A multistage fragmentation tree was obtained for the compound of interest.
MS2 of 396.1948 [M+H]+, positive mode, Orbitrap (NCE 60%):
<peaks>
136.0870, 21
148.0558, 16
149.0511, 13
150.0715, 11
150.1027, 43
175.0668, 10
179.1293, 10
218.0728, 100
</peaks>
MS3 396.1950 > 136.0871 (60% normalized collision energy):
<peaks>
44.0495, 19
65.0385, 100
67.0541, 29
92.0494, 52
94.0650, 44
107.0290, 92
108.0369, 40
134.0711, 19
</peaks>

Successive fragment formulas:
C20H23FN7O+ -(C13H13FN4O)-> C7H10N3+
Deduce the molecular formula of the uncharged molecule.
C20H22FN7O
Suggested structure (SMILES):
Cc1cc(NC(=O)N2CCCC(c3ccnc(N)n3)C2)nn1-c1cccc(F)c1
